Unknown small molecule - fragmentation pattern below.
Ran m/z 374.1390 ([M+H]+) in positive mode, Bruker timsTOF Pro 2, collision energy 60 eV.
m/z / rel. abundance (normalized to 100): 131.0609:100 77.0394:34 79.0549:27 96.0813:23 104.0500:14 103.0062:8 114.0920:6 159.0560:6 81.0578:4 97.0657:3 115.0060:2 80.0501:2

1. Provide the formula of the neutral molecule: C18H20ClN5O2
2. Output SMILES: O=C(Cc1n[nH]c2ccccc12)NC1CC(Cn2cc(Cl)cn2)CC1O
